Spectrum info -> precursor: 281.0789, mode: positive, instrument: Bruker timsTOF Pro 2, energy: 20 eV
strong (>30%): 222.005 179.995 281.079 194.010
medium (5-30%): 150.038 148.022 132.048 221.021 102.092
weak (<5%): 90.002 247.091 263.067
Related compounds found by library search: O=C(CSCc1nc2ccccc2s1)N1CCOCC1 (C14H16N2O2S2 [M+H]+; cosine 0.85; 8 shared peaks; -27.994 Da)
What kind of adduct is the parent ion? [M+H]+
Write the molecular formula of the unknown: C13H16N2OS2
Going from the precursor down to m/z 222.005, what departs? C3H9N
Which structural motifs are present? amide; thioether; benzene ring; thiazole
Structure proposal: CC(C)NC(=O)CSCc1nc2ccccc2s1
